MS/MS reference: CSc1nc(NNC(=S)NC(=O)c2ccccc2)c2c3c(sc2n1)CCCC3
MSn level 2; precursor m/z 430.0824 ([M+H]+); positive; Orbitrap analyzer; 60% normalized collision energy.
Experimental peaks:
250.0465 999
251.0544 872
236.0309 513
105.0330 145
205.0668 89
218.0746 85
177.0481 81
94.0409 66
217.0668 33
